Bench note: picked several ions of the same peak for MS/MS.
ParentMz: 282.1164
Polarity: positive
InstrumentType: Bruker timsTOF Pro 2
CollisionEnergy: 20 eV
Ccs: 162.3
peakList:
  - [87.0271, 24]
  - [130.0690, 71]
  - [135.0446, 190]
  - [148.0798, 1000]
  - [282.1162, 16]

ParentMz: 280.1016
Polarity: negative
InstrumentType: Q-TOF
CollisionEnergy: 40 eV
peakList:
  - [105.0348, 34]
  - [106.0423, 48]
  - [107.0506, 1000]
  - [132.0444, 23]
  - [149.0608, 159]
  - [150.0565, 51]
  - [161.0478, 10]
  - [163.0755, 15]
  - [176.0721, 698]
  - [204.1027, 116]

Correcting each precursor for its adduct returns 281.1091 from 282.1164 as [M+H]+; 281.1089 from 280.1016 as [M-H]-.
Elemental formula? C14H19NO3S. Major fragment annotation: from the [M+H]+ precursor, 148.0798 C6H14NOS+, 135.0446 C8H7O2+, 130.0690 C6H12NS+. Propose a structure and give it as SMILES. Cc1ccc(O)c(C(=O)N2CCS(=O)CCC2C)c1.
